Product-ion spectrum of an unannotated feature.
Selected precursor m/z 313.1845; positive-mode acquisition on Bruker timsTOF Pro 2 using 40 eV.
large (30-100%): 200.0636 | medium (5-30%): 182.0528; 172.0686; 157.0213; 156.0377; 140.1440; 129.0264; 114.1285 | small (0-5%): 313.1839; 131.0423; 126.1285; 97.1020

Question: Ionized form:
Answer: [M+H]+
Question: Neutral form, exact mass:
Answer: 312.1762
Question: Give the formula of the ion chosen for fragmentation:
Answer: C15H23F2N4O+
Question: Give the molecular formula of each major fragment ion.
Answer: 200.0636 C8H8F2N3O+, 182.0528 C8H6F2N3+, 157.0213 C6H3F2N2O+, 156.0377 C6H4F2N3+, 129.0264 C5H3F2N2+
Question: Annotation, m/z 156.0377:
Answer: C6H4F2N3+
Question: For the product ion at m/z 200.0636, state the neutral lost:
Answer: C7H15N
Question: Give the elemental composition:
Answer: C15H22F2N4O
Question: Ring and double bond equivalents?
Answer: 6
Question: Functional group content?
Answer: amide, tertiary amine, piperidine, pyrimidine
Question: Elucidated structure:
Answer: CC1(C)CCCN(CCNC(=O)c2cc(C(F)F)ncn2)C1
Question: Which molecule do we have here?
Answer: 6-(difluoromethyl)-N-[2-(3,3-dimethylpiperidin-1-yl)ethyl]pyrimidine-4-carboxamide
